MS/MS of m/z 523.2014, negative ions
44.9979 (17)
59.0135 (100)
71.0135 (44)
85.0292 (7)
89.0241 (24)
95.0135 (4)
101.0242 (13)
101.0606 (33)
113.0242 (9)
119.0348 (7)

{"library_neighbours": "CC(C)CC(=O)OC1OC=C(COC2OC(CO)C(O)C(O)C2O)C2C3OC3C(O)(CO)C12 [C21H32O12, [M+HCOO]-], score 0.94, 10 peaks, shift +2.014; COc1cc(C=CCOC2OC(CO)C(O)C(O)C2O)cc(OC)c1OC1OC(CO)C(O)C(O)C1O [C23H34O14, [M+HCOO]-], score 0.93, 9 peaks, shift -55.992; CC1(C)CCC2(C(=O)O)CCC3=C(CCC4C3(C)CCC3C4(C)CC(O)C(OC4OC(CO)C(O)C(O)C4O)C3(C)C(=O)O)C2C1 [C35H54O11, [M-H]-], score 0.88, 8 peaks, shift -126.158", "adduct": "[M+HCOO]-", "formula": "C21H34O12", "class": "Terpene glycosides", "np_class": "Terpenoids > Monoterpenoids > Iridoids monoterpenoids", "smiles": "C12C(OC(=O)CC(C)C)OC=C(COC3OC(CO)C(O)C(O)C3O)C1CC(O)C2(O)CO", "name": "Kanokoside B", "reported_from": "Viburnum suspensum, Viburnum tinus", "instrument": "Orbitrap ID-X", "collision_energy": "NCE 60%"}
